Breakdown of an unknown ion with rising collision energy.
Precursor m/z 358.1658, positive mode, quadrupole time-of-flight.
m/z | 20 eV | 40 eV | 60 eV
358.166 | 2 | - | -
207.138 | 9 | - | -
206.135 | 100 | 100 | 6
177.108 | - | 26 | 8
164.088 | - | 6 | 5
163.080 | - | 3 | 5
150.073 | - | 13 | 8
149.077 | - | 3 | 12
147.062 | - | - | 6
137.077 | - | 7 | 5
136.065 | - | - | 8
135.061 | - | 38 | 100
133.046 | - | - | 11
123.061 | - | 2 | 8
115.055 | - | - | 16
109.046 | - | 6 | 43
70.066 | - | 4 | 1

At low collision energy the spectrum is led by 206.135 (C13H17FN+); at high energy, 135.061 (C9H8F+) takes over.
Adduct	[M+H]+
Fragments	206.135 C13H17FN+; 177.108 C12H14F+; 150.073 C9H9FN+; 149.077 C10H10F+; 135.061 C9H8F+; 133.046 C9H6F+; 115.055 C9H7+; 109.046 C7H6F+
Formula	C16H19F4N5
Smiles	CC1(C)C(c2ccccc2F)CCN1Cc1nnnn1CC(F)(F)F
